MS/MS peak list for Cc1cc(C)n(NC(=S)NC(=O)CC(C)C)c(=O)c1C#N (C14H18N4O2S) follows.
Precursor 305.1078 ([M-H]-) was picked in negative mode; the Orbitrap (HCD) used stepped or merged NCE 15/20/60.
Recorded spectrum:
{"peakList": [[41.0139, 0.04], [57.9750, 0.04, "CNS-"], [72.9858, 0.09, "CHN2S-"], [125.0710, 0.78], [146.0474, 0.15, "C8H6N2O-"], [147.0552, 0.09, "C8H7N2O-"], [157.0428, 1.00, "C6H9N2OS-"], [162.0660, 0.12, "C8H8N3O-"]]}
